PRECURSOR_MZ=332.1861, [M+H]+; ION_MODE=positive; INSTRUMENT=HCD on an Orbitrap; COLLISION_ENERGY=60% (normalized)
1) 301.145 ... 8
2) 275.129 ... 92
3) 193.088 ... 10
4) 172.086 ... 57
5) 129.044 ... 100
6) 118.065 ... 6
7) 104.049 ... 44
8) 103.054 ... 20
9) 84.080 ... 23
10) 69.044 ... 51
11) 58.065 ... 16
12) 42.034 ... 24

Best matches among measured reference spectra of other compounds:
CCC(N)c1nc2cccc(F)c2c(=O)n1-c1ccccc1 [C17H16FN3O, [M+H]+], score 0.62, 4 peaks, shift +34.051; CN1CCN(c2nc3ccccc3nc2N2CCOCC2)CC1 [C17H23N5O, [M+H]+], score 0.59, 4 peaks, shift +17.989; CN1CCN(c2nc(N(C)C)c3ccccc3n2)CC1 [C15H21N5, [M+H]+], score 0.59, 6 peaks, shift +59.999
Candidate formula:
C20H21N5
Q: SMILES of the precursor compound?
CN1CCN(c2nnc(-c3ccccc3)c(-c3ccccc3)n2)CC1
Proper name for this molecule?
3-(4-methylpiperazino)-5,6-diphenyl-1,2,4-triazine
